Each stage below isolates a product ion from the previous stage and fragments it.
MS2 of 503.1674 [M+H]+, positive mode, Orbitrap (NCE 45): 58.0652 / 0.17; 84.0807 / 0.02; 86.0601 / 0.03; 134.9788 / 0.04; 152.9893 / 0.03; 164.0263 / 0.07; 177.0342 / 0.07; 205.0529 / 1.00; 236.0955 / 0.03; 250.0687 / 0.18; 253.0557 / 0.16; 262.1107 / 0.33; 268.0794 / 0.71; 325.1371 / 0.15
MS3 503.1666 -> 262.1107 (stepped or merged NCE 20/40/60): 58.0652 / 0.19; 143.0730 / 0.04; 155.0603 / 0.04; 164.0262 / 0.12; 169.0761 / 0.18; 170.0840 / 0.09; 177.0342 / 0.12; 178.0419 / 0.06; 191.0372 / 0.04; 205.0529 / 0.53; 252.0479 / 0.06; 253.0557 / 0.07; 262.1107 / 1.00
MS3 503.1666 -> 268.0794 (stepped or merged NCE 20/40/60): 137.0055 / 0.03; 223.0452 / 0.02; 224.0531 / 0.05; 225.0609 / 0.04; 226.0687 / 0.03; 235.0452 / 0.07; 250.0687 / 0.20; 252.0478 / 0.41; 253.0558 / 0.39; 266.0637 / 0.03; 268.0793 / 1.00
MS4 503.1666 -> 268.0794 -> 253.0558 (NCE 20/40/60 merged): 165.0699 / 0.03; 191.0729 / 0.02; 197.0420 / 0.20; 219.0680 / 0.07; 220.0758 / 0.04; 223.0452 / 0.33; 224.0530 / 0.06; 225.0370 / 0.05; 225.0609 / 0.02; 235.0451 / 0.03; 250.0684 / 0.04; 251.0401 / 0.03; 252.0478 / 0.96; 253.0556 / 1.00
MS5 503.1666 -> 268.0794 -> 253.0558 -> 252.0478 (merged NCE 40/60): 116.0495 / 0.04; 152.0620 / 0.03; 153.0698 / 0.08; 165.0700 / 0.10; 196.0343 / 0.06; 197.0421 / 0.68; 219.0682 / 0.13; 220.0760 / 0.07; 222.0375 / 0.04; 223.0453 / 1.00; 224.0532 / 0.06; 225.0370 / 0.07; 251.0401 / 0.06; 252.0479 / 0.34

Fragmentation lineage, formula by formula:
C28H28ClN4OS+ -(C14H11NOS)-> C14H17ClN3+
C28H28ClN4OS+ -(C12H14ClN3)-> C16H14NOS+ -(CH3)-> C15H11NOS+ -(H)-> C15H10NOS+
What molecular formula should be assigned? C28H27ClN4OS
Enter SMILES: Cc1ccc(NCCN(C)CCNc2ccnc3cc(Cl)ccc23)c2c(=O)c3ccccc3sc12
